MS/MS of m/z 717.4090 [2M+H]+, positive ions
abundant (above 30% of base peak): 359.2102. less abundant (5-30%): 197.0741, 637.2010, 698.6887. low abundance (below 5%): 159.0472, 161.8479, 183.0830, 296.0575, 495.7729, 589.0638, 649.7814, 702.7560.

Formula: C19H26N4O3
Rdbe: 9
Smiles: Cc1cccc(C(=O)NCC2CC(c3nn(C)c(=O)n3C)CC2O)c1C
Instrument: Bruker timsTOF Pro 2
Collision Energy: 20 eV
Ccs: 273.4
